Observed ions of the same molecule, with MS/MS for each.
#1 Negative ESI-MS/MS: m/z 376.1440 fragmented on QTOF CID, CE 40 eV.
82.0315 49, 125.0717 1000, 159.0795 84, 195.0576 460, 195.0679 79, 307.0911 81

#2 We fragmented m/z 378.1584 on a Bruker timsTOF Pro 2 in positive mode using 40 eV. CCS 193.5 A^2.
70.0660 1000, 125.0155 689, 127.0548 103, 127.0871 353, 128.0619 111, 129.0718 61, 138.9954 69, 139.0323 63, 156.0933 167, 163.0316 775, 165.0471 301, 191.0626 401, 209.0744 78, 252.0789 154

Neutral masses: 377.1513 from 376.1440 as [M-H]-, 377.1511 from 378.1584 as [M+H]+.
What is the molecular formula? C19H24ClN3O3. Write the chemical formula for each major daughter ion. from the [M+H]+ precursor, 191.0626 C12H12Cl+, 163.0316 C10H8Cl+, 127.0871 C6H11N2O+, 125.0155 C7H6Cl+, 70.0660 C4H8N+. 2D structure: O=C(NCC1(c2cccc(Cl)c2)CCOCC1)N1CC(=O)N(C2CC2)C1. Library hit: N-{[4-(3-chlorophenyl)oxan-4-yl]methyl}-3-cyclopropyl-4-oxoimidazolidine-1-carboxamide.
